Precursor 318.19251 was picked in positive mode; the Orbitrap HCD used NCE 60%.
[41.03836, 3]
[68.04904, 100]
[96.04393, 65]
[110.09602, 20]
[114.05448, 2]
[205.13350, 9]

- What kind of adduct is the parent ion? [M+H]+
- Predicted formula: C16H23N5O2
- Identify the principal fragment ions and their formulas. 205.13350 C12H17N2O+; 110.09602 C7H12N+; 96.04393 C5H6NO+; 68.04904 C4H6N+
- Groups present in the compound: methoxy, tertiary amine, piperidine, pyrrolidine
- Structure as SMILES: C1C2CCC(CC1n1cc(COC)nn1)N2Cc1coc(C)n1
